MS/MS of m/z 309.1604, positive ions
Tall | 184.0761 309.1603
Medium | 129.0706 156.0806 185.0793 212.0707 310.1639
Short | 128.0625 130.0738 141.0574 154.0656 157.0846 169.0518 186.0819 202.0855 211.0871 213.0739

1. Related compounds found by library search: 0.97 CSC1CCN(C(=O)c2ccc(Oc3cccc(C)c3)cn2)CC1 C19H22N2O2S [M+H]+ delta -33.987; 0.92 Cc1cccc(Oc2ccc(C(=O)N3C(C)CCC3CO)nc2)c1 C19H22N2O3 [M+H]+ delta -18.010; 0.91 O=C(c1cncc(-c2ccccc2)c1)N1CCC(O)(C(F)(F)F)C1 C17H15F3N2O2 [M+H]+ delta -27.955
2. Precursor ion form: [M+H-H2O]+
3. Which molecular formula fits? C19H22N2O3
4. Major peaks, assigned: 212.0707 C13H10NO2+, 211.0871 C13H11N2O+, 184.0761 C12H10NO+, 169.0518 C11H7NO+, 156.0806 C11H10N+
5. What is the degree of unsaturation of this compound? 10
6. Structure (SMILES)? n1cc(Oc2cccc(C)c2)ccc1C(=O)N1CCCCC1CO
7. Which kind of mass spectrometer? Bruker timsTOF Pro 2
8. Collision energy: 40 eV
9. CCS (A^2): 177.6
